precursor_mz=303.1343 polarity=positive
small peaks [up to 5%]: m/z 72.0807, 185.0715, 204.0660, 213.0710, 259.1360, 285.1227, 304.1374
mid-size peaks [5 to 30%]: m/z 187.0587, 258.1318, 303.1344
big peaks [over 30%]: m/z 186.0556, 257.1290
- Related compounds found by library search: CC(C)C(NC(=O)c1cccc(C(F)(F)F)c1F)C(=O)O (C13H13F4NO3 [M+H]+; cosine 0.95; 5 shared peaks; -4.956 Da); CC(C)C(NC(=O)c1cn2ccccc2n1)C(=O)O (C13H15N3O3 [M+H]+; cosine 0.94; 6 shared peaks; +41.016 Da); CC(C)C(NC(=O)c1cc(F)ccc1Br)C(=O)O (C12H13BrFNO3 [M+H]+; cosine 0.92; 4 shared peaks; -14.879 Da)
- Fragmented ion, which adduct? [M+H]+
- Formula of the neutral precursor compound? C16H18N2O4
- MS2 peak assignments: 257.1290 C15H17N2O2+; 186.0556 C11H8NO2+; 185.0715 C11H9N2O+
- Which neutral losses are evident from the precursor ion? CH2O2 (formic acid (or H2O + CO)) to 257.1290
- Total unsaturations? 9
- Any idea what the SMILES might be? c1cccc(-c2nc(C(=O)NC(C)(CC)C(=O)O)c(C)o2)c1
- Title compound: 2-methyl-2-[(5-methyl-2-phenyl-1,3-oxazol-4-yl)formamido]butanoic acid
- MS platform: Bruker timsTOF Pro 2
- Which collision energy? 20 eV
- CCS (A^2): 172.6
